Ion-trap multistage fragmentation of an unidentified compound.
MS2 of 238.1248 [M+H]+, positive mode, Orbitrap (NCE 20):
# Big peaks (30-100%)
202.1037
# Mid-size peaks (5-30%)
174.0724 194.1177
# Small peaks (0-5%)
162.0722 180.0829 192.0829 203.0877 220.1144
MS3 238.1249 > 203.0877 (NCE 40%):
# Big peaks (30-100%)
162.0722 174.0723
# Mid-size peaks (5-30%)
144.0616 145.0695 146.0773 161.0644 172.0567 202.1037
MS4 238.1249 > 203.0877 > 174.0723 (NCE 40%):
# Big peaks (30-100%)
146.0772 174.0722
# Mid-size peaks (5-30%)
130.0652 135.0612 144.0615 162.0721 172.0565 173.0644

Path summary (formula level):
C11H17BNO4+ -(H5NO)-> C11H12BO3+
Composition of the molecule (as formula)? C11H16BNO4
Translate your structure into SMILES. NCC1OB(O)c2c(OCCCO)cccc21
Compound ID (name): Epetraborole
